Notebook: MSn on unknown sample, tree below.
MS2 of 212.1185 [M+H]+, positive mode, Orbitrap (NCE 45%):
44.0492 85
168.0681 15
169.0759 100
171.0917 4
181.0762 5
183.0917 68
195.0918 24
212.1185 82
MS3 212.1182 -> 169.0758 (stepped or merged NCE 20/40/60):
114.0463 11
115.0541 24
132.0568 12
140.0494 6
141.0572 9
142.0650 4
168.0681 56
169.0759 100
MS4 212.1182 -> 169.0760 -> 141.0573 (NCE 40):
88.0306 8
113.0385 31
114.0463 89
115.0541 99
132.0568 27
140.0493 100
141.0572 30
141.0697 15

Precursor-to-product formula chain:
C13H14N3+ -(C2H5N)-> C11H9N2+ -(CH2N)-> C10H7N+
Q: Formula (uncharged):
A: C13H13N3
Q: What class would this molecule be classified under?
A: Organoheterocyclic compounds > Benzazepines
Q: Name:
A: Varenicline
Q: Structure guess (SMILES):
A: c1c2c(cc3nccnc13)C1CNCC2C1
